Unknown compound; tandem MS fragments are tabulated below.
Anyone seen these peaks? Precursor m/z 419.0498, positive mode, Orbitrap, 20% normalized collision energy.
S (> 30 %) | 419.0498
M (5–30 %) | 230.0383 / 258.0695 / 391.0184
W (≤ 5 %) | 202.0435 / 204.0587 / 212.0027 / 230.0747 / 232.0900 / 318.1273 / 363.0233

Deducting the [M+H]+ adduct from the precursor gives 419.0498 - 1.0073 = 418.0425 Da.
159 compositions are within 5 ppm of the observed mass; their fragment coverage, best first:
C19H16Cl2N4OS +0.8 ppm, 95%
C11H12Cl2N10O4 +1.2 ppm, 95%
C13H14N4O10S -1.3 ppm, 95%
Coverage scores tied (C19H16Cl2N4OS, C11H12Cl2N10O4); formula set to C19H16Cl2N4OS (+0.8 ppm, RDBE 13).
Consistent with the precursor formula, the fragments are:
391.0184 C17H13Cl2N4OS+, loss of ethylene (C2H4)
258.0695 C13H12N3OS+, loss of C6H5Cl2N
230.0747 C12H12N3S+, loss of C7H5Cl2NO
230.0383 C11H8N3OS+, loss of C8H9Cl2N
Formula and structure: C19H16Cl2N4OS; N#Cc1cc2c(nc1SCC(=O)Nc1cc(Cl)ccc1Cl)C1CCN2CC1
